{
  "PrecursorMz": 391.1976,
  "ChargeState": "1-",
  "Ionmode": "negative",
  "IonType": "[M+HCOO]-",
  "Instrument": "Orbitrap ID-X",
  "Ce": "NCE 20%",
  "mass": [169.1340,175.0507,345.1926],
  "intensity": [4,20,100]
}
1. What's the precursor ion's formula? C19H27N4O5-
2. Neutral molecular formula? C18H26N4O3
3. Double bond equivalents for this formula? 8
4. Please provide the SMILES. CC(=O)Nc1cccc(NC(=O)N2CCCN(C(=O)C(C)C)CC2)c1
